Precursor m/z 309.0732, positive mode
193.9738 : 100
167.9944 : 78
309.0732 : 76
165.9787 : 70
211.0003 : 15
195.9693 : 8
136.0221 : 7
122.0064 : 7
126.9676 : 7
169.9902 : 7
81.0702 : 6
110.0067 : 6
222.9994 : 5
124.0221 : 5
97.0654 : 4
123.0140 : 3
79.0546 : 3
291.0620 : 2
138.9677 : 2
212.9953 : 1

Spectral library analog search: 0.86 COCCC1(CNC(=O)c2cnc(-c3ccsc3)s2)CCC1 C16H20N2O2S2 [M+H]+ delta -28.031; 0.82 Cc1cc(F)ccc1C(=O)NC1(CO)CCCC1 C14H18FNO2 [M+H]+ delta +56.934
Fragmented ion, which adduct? [M+H]+
Neutral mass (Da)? 308.0653
Formula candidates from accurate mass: C14H8N6O3 (+0.4 ppm), C7H13F4N4O3P (-0.7 ppm), C14H16N2O2S2 (+2.0 ppm), C8H10F2N6O5 (-7.0 ppm); 76 CHNOPSFCl formulas within 10 ppm
What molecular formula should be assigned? C14H16N2O2S2
Assign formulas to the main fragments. 211.0003 C8H7N2OS2+; 193.9738 C8H4NOS2+; 167.9944 C7H6NS2+; 165.9787 C7H4NS2+; 81.0702 C6H9+
Give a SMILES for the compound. O=C(NCCC1CCCO1)c1cnc(-c2ccsc2)s1
Record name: N-[2-(oxolan-2-yl)ethyl]-2-(thiophen-3-yl)-1,3-thiazole-5-carboxamide
Instrument: Bruker timsTOF Pro 2
Which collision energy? stepped 20/40/60 eV
Collision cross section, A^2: 174.7
